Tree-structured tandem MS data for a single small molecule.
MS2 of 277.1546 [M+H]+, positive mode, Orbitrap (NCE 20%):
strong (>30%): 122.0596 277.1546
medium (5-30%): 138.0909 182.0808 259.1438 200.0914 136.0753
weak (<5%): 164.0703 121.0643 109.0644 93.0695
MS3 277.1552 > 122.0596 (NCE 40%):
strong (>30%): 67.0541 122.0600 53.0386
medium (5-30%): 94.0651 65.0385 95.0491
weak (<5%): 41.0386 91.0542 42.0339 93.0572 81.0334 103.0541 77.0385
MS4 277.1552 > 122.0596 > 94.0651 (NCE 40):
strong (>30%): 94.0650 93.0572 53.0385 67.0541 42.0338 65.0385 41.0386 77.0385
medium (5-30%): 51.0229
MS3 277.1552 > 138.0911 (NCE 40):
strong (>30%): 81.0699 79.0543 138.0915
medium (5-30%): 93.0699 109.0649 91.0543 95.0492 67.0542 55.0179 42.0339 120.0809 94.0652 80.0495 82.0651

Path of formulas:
C15H21N2O3+ -(C8H13NO2)-> C7H8NO+ -(CO)-> C6H8N+
C15H21N2O3+ -(C7H9NO2)-> C8H12NO+
Q: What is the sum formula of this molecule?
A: C15H20N2O3
Q: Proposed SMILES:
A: Cc1cc(C(=O)N2CCC3(CC2)CC3C(=O)O)c(C)[nH]1
